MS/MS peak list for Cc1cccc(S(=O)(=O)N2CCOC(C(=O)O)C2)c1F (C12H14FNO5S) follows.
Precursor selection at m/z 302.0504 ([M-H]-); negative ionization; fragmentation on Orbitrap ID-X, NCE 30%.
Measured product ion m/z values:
1) 41.003/37
2) 43.018/62
3) 188.018/4
4) 238.054/4
5) 258.061/100
6) 302.051/5
